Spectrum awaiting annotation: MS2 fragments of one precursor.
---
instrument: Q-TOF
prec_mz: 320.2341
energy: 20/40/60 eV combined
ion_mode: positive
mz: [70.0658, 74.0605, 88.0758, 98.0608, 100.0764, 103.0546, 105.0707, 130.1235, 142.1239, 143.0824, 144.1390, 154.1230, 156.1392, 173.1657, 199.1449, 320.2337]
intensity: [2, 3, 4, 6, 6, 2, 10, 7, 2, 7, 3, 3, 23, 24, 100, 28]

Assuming [M+H]+, what neutral mass results? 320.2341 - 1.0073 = 319.2268 Da.
Neutral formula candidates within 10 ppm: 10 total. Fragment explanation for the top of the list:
C11H29N9S +0.5 ppm, 52%
C15H30FN3O3 -0.9 ppm, 94%
C18H29N3O2 +2.7 ppm, 100%
C11H26FN9O +7.5 ppm, 91%
C15H33N3O2S -7.9 ppm, 94%
The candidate C18H29N3O2 wins on explained fragment intensity; error +2.7 ppm, RDBE 6.
So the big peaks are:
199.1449 C10H19N2O2+, loss of C8H11N
173.1657 C9H21N2O+, loss of C9H9NO
156.1392 C9H18NO+, loss of C9H12N2O
143.0824 C6H11N2O2+, loss of C12H19N
130.1235 C7H16NO+, loss of C11H14N2O
105.0707 C8H9+, loss of C10H21N3O2
100.0764 C5H10NO+, loss of C13H20N2O; methylene-morpholinium
98.0608 C5H8NO+, loss of C13H22N2O
88.0758 C4H10NO+, loss of C14H20N2O
Substructure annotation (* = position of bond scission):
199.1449 *C(=O)NCC1CN(CC(C)C)CCO1
173.1657 *NCC1CN(CC(C)C)CCO1
156.1392 *CC1CN(CC(C)C)CCO1
143.0824 *C(=O)NCC1CN(*)CCO1
Record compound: 3-{[4-(2-methylpropyl)morpholin-2-yl]methyl}-1-(2-phenylethyl)urea [C18H29N3O2] CC(C)CN1CCOC(CNC(=O)NCCc2ccccc2)C1
